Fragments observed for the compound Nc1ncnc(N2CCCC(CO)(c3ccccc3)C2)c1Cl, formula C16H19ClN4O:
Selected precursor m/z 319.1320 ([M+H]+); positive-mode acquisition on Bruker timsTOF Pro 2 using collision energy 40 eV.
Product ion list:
ms2 <- data.frame(mz = c(157.0278, 145.0284, 319.1328, 91.0548, 129.0704, 144.0215, 171.0435, 118.0168, 170.0360, 137.0828, 253.1452, 143.0249, 142.0787, 131.0862, 115.0545, 129.0093),
  height = c(100, 97, 89, 72, 42, 18, 17, 17, 14, 13, 12, 10, 9, 9, 8, 7),
  ion = c("C5H6ClN4+", "C4H6ClN4+", "C16H20ClN4O+", "C7H7+", "C10H9+", NA, "C6H8ClN4+", NA, NA, "C6H9N4+", "C15H17N4+", NA, "C11H10+", "C10H11+", "C9H7+", NA))
